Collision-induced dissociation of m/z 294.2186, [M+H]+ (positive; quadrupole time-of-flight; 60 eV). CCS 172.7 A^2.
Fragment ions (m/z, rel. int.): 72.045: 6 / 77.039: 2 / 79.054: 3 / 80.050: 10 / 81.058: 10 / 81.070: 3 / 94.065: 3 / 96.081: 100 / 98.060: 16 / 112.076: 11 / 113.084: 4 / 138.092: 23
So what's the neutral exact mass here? 293.2103
Elemental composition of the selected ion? C16H28N3O2+
MS2 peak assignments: 138.092 C8H12NO+; 113.084 C6H11NO+; 112.076 C6H10NO+; 98.060 C5H8NO+; 96.081 C6H10N+; 81.058 C5H7N+; 80.050 C5H6N+; 72.045 C3H6NO+
State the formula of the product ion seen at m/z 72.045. C3H6NO+
What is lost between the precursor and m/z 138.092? C8H16N2O
Predicted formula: C16H27N3O2
Degrees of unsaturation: 5
Functional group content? amide; tertiary amine
Proposed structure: Cc1noc(C)c1C(C)(C)C(=O)NCCN(CC)C1CC1
